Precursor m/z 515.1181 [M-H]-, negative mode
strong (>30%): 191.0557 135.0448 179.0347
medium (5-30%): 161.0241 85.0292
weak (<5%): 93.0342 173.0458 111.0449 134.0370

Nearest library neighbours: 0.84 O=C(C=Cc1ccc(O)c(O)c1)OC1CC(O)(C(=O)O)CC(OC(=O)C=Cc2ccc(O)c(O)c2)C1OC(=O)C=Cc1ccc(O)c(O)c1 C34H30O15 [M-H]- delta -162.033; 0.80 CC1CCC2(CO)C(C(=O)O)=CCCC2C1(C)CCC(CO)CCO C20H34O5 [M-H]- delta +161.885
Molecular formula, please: C25H24O12
Top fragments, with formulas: 191.0557 C7H11O6-, 179.0347 C9H7O4-, 173.0458 C7H9O5-, 161.0241 C9H5O3-, 135.0448 C8H7O2-, 111.0449 C6H7O2-, 93.0342 C6H5O-, 85.0292 C4H5O2-
Biosynthetic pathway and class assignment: Shikimates and Phenylpropanoids > Phenylpropanoids (C6-C3) > Cinnamic acids and derivatives
Structure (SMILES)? C(=Cc1ccc(O)c(O)c1)C(=O)OC1CC(OC(=O)C=Cc2ccc(O)c(O)c2)(C(=O)O)CC(O)C1O
Record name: Cynarin
Where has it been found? Echinacea angustifolia, Cynara cardunculus, among others
Instrument: Orbitrap ID-X
Which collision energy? NCE 60%
